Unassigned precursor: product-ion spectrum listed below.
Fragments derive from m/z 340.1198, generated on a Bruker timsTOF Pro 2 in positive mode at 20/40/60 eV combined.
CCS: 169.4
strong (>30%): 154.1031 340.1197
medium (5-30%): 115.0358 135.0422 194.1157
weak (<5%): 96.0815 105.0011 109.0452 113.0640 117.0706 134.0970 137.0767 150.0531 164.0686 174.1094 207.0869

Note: [M+H]+ assumed; M = 340.1198 - 1.0073 = 339.1125 Da.
Elemental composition C14H20F3NO3S (+2.7 ppm, RDBE 4), picked from 67 formulas within 10 ppm.
Which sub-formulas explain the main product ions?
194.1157 C9H15F3N+, loss of C5H6O3S
154.1031 C9H13FN+, loss of C5H8F2O3S
135.0422 C6H6F3+, loss of C8H15NO3S
115.0358 C6H5F2+, loss of C8H16FNO3S
109.0452 C7H6F+, loss of C7H15F2NO3S
Interpreted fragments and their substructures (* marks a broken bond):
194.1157 *N1CCC(C(F)(F)F)C2(CCC2)C1
135.0422 *C(C(F)(F)F)C1(*)CCC1
So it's O=C(CS(=O)(=O)C1CC1)N1CCC(C(F)(F)F)C2(CCC2)C1, which fits C14H20F3NO3S.
Stereo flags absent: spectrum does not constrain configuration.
